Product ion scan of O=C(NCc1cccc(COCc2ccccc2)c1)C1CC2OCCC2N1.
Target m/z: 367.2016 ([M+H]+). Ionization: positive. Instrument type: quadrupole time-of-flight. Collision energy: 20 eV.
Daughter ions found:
91.0543 6 C7H7+
94.0654 4 C6H8N+
105.0703 37 C8H9+
110.0606 22 C6H8NO+
112.0764 64 C6H10NO+
122.0970 29 C8H12N+
131.0863 5
177.1032 11 C10H13N2O+
181.1014 2 C14H13+
202.1236 43 C13H16NO+
211.1135 5 C15H15O+
214.1234 15 C14H16NO+
228.1386 24 C15H18NO+
231.1499 8 C14H19N2O+
241.1341 6 C15H17N2O+
242.1182 32 C15H16NO2+
259.1447 89 C15H19N2O2+
275.1396 3 C15H19N2O3+
349.1896 6 C22H25N2O2+
367.2023 100 C22H27N2O3+
CCS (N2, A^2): 181.7
